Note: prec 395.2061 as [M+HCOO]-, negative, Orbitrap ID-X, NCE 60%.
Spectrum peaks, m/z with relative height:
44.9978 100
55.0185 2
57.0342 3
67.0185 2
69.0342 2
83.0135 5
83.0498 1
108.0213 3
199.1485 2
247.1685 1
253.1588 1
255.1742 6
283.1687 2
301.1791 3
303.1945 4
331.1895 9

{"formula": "C20H30O5", "smiles": "C=C1CCC2C(C)(CO)C(O)CCC2(C)C1CC(O)C1=CCOC1=O", "reported_from": "Andrographis paniculata"}
